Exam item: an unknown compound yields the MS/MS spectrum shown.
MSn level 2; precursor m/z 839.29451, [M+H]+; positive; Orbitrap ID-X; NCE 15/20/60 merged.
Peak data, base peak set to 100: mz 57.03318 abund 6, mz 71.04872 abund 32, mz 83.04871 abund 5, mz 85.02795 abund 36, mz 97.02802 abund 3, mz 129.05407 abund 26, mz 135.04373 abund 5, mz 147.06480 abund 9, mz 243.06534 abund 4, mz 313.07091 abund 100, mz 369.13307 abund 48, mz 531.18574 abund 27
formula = C39H50O20
class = Phenylpropanoids and polyketides > Flavonoids > Flavonoid glycosides
smiles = c1cc(-c2oc3c(CC=C(C)C)c(OC4OC(CO)C(O)C(O)C4O)cc(O)c3c(=O)c2OC2OC(C)C(O)C(O)C2OC2OC(CO)C(O)C(O)C2O)ccc1OC
name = Epimedin A
